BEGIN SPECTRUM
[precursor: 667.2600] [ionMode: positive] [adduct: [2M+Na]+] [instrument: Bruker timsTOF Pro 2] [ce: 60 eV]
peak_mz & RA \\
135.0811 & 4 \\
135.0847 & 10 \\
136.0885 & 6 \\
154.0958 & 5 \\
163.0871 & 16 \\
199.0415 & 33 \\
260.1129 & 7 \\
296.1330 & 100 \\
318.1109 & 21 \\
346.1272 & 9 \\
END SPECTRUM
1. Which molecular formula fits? C16H22N2O3S
2. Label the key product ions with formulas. 296.1330 C15H22NO3S+, 199.0415 C9H11O3S+, 135.0811 C9H11O+
3. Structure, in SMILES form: COCCc1ccc(S(=O)(=O)N(C)C(C)(C#N)C2CC2)cc1
